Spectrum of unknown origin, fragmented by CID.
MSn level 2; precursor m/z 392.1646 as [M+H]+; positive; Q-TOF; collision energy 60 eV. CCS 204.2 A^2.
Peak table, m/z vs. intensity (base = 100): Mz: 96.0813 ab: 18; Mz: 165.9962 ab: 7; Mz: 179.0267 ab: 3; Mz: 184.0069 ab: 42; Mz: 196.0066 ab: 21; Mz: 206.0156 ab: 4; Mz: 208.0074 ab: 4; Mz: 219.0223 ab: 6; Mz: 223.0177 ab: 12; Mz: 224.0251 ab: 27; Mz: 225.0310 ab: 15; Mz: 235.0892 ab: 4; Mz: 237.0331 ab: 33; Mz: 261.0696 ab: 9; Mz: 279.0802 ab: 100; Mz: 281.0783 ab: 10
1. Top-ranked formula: C19H25N3O4S
2. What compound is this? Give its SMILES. Cc1c(C(=O)OCC(=O)NCC(C)C)sc2nc3n(c(=O)c12)CCCCC3
